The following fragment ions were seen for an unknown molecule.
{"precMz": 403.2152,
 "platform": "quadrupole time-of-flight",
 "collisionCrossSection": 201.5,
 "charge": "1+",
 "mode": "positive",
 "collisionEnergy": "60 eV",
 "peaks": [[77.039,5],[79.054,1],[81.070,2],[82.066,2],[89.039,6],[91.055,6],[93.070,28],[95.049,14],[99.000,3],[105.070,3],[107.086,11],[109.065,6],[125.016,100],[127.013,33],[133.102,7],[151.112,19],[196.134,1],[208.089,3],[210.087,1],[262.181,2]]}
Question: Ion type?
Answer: [M+H]+
Question: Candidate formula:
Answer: C23H31ClN2O2
Question: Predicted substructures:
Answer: amide, alcohol, tertiary amine, benzene ring, piperidine, aryl chloride
Question: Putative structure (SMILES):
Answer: c1cc(CN2CCC(NC(=O)C34CC5CC(CC(O)(C5)C3)C4)CC2)ccc1Cl
